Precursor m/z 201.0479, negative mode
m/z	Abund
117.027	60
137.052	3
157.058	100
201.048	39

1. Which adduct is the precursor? [M-H]-
2. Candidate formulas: C8H8F2N2O2 (-1.0 ppm), C13H11Cl (+1.2 ppm), C9H12FO2P (-3.6 ppm); 5 CHNOPSFCl formulas within 5 ppm
3. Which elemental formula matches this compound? C8H8F2N2O2
4. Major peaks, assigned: 157.058 C7H7F2N2-; 137.052 C7H6FN2-; 117.027 C4H3F2N2-
5. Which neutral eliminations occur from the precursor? CO2 (carbon dioxide) to 157.058
6. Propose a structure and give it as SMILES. O=C(O)c1cn(C2CC2)nc1C(F)F
7. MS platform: Orbitrap ID-X
8. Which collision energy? NCE 15%
